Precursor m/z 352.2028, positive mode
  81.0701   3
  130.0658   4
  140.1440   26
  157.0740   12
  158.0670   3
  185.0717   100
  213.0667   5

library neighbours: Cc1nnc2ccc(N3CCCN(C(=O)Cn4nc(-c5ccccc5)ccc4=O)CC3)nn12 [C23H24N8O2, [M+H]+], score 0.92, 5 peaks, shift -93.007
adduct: [M+H]+
neutral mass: 351.1947
formula: C21H25N3O2
precursor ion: C21H26N3O2+
fragments: 213.0667 C12H9N2O2+, 185.0717 C11H9N2O+, 140.1440 C9H18N+
smiles: O=C(Cn1nc(-c2ccccc2)ccc1=O)N1CCCC2(CCCC2)C1
instrument: Bruker timsTOF Pro 2
collision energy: 40 eV
ccs: 184.0
